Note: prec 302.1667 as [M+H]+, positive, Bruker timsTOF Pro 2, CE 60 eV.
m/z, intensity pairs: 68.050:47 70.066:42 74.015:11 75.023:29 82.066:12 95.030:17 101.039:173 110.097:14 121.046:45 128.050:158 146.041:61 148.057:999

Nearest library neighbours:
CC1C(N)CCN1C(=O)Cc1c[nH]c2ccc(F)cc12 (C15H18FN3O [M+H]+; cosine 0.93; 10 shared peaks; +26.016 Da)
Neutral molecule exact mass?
301.1590
Which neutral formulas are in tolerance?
C9H22ClF2N7 (+0.3 ppm), C17H20FN3O (+1.3 ppm), C7H18F3N9O (+2.6 ppm); 21 CHNOPSFCl formulas within 10 ppm
Identify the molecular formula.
C17H20FN3O
MS2 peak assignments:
148.057 C9H7FN+, 146.041 C9H5FN+, 70.066 C4H8N+, 68.050 C4H6N+
What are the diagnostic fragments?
70.066 = pyrrolinium (proline/pyrrolidine immonium)
Which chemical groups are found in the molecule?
amide, secondary amine, benzene ring, indole, pyrrolidine, aryl fluoride
Putative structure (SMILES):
O=C(Cc1c[nH]c2cc(F)ccc12)N(C1CC1)C1CCNC1
